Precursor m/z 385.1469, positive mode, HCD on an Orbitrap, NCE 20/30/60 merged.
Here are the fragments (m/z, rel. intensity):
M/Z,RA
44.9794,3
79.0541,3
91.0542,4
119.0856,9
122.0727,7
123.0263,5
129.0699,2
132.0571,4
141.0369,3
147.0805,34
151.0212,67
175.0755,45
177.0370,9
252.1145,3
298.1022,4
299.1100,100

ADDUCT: [M+H]+
NEUTRAL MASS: 384.1395
PRECURSOR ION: C22H25O4S+
FRAGMENTS: 299.1100 C18H19O2S+, 177.0370 C10H9OS+, 175.0755 C11H11O2+, 151.0212 C8H7OS+, 147.0805 C10H11O+, 123.0263 C7H7S+, 122.0727 C8H10O+, 119.0856 C9H11+
DIAGNOSTIC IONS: 91.0542 = benzyl/tropylium
FORMULA: C22H24O4S
RDBE: 11
CLASS: Phenylpropanoids and polyketides > Linear 1,3-diarylpropanoids > Chalcones and dihydrochalcones
GROUPS: carboxylic acid; ketone; thioether; benzene ring
SMILES: CSc1ccc(C(=O)C=Cc2cc(C)c(OC(C)(C)C(=O)O)c(C)c2)cc1
NAME: Elafibranor
